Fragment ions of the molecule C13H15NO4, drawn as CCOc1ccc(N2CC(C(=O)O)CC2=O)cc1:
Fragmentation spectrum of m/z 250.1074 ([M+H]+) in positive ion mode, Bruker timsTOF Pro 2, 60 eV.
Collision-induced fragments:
Minor (<5%): [93.058, 106.066, 107.037, 107.050, 116.050, 118.066, 130.065, 135.032]
Intermediate (5-30%): [65.040, 77.039, 80.050, 93.034, 104.050, 108.046, 109.053, 120.045, 133.052, 146.061]
Dominant (>30%): [94.042, 122.061]
Collision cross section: 158.0
